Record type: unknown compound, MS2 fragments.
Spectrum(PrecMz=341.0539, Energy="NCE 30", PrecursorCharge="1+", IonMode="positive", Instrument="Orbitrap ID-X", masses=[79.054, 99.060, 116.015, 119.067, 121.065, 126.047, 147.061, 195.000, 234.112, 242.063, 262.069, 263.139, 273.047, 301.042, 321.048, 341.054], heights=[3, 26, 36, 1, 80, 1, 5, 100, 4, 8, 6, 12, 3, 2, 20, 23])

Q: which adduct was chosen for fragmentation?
[M+H]+
Annotate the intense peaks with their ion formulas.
321.048 C10H14FN4O3S2+; 242.063 C9H11FN4OS+; 99.060 C6H8F+
Suggest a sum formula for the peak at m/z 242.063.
C9H11FN4OS+
Formula:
C10H14F2N4O3S2
Assigned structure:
N(C(=O)C1CCCC(F)(F)C1)c1nnc(NS(C)(=O)=O)s1
